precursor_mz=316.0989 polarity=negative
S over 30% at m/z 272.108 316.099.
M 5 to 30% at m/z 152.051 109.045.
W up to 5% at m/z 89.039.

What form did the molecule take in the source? [M-H]-
Neutral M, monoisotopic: 317.1063
Give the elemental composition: C17H16FNO4
Losses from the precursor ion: CO2 (carbon dioxide) to 272.108
Elucidated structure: COCc1cc(NC(=O)c2cc(F)ccc2C)cc(C(=O)O)c1
Compound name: 3-(5-fluoro-2-methylbenzamido)-5-(methoxymethyl)benzoic acid
Instrument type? Bruker timsTOF Pro 2
Collision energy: 20/40/60 eV combined
Collision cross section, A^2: 197.3
